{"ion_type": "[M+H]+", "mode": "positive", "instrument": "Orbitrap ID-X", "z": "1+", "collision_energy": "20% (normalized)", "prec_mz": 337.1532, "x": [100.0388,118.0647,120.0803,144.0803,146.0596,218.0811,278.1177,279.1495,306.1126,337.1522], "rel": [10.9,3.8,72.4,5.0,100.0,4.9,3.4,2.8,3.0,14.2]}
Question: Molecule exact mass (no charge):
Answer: 336.1474
Question: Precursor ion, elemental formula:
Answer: C20H21N2O3+
Question: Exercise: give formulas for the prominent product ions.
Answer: 146.0596 C9H8NO+, 120.0803 C8H10N+, 100.0388 C4H6NO2+
Question: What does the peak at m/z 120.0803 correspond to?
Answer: C8H10N+
Question: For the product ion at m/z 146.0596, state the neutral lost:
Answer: C11H13NO2
Question: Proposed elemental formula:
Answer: C20H20N2O3
Question: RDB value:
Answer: 12
Question: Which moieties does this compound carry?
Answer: amide; lactam; benzene ring; morpholine
Question: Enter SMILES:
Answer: c1(C2C(C(=O)N3Cc4ccccc4C3)OCC(=O)N2C)ccccc1
